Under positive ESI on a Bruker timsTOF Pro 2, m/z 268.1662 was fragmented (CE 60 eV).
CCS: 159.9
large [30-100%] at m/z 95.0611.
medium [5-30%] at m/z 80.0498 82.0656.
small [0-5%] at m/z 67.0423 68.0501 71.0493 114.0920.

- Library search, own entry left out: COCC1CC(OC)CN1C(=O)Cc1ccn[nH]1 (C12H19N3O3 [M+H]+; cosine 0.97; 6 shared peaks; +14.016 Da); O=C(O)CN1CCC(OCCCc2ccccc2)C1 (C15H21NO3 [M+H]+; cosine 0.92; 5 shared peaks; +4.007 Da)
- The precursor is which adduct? [M+H]+
- Neutral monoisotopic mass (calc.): 267.1583
- What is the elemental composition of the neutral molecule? C13H21N3O3
- Annotate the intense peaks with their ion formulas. 95.0611 C5H7N2+, 82.0656 C5H8N+, 80.0498 C5H6N+, 68.0501 C4H6N+, 67.0423 C4H5N+
- Can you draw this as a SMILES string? COCC1CC(OC)CN1C(=O)Cc1ccn(C)n1
